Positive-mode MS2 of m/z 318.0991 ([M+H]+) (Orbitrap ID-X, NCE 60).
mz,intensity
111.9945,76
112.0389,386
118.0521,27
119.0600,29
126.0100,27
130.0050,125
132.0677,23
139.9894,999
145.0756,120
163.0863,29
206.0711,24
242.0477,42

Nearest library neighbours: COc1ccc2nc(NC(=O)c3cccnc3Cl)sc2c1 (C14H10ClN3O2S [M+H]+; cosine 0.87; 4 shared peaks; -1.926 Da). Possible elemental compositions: C11H16ClF4N3O (+0.1 ppm), C13H16FNO7 (+2.3 ppm), C17H19NOS2 (+3.2 ppm), C9H21ClN3O5P (+3.4 ppm), C16H16ClN3O2 (-4.0 ppm); 29 CHNOPSFCl formulas within 5 ppm. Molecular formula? C16H16ClN3O2. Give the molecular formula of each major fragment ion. 242.0477 C13H9ClN3+, 145.0756 C9H9N2+, 139.9894 C6H3ClNO+, 111.9945 C5H3ClN+. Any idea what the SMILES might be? O=C(Nc1ccccc1N1CCOCC1)c1cccnc1Cl.
